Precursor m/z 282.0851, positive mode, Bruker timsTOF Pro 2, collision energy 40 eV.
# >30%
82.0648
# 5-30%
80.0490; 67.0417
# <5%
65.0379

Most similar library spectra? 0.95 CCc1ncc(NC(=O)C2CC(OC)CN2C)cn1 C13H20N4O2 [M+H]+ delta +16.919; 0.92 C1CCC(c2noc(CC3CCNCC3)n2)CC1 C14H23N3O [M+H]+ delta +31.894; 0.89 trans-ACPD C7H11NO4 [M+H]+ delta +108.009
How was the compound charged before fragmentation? [M+H]+
Possible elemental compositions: C13H10F3N3O (+0.8 ppm), C10H17ClFN3OS (+4.7 ppm), C10H12ClN7O (-4.8 ppm), C12H15ClF3NO (-5.7 ppm); 31 CHNOPSFCl formulas within 10 ppm
Assigned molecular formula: C13H10F3N3O
Groups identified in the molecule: secondary amine; benzene ring; piperidine; pyrrolidine; aryl fluoride
Annotation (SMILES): Fc1cc(-c2noc(C3NCC4CC43)n2)cc(F)c1F
Compound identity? rac-(1R,2S,5S)-2-[3-(3,4,5-trifluorophenyl)-1,2,4-oxadiazol-5-yl]-3-azabicyclo[3.1.0]hexane
